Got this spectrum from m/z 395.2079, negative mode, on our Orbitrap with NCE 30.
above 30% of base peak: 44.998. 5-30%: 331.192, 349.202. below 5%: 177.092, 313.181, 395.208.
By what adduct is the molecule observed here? [M+HCOO]-
Neutral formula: C20H30O5
Annotate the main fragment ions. 349.202 C20H29O5-; 331.192 C20H27O4-
Compound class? Lipids and lipid-like molecules > Prenol lipids > Diterpenoids
Functional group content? ketone; alcohol
Name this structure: kamebakaurin
Putative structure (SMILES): C=C1C(=O)C23C(O)CC4C(C)(C)CCC(O)C4(CO)C2CCC1C3O
